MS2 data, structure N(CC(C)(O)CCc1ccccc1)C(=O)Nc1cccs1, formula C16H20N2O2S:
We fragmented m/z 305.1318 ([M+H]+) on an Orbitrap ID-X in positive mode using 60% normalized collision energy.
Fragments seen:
145.1008:374[C11H13+] 143.0851:53[C11H11+] 130.0773:58[C10H10+] 117.0695:296[C9H9+] 105.0695:150[C8H9+] 100.0211:999[C4H6NS+] 91.0538:265[C7H7+] 70.0647:25[C4H8N+] 67.0413:270[C4H5N+] 56.0492:23[C3H6N+]
